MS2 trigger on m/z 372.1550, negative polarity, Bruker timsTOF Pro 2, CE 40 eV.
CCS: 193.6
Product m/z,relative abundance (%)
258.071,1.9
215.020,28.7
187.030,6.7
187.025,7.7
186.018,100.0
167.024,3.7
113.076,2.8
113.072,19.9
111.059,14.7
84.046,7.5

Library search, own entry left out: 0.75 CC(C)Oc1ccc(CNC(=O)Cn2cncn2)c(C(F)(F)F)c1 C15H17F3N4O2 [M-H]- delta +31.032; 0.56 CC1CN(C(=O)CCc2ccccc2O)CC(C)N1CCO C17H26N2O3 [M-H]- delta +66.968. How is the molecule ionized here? [M-H]-. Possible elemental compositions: C17H22F3N3O3 (+2.5 ppm), C11H24FN5O8 (+3.7 ppm), C15H27N5O2S2 (+4.4 ppm), C14H31NO6S2 (+8.0 ppm); 73 CHNOPSFCl formulas within 10 ppm. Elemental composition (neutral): C17H22F3N3O3. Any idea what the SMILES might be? CC(C)Oc1ccc(CNC(=O)N2CCNC(=O)C2C)c(C(F)(F)F)c1.
